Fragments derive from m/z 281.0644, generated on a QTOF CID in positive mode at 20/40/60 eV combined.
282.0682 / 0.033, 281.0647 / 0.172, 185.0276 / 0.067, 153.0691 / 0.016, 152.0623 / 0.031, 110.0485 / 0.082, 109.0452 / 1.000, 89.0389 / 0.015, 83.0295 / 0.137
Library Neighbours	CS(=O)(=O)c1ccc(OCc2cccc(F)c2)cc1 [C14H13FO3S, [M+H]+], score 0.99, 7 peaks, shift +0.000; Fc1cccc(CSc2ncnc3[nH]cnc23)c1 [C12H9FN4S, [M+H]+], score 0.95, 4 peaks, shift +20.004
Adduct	[M+H]+
Formula	C14H13FO3S
Smiles	CS(=O)(=O)c1ccc(OCc2ccccc2F)cc1
